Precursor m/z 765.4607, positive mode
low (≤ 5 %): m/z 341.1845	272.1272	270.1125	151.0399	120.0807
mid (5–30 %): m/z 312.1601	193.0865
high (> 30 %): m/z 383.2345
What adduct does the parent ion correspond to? [2M+H]+. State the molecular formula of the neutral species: C23H30N2O3. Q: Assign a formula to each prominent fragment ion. 383.2345 C23H31N2O3+; 312.1601 C19H22NO3+; 193.0865 C11H13O3+; 151.0399 C8H7O3+. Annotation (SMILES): COc1ccc(C(=O)Nc2cc(CN3CCCC3)ccc2C)c(OC(C)C)c1. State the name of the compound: 4-methoxy-N-{2-methyl-5-[(pyrrolidin-1-yl)methyl]phenyl}-2-(propan-2-yloxy)benzamide. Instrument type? Bruker timsTOF Pro 2. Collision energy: stepped 20/40/60 eV. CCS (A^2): 271.8.
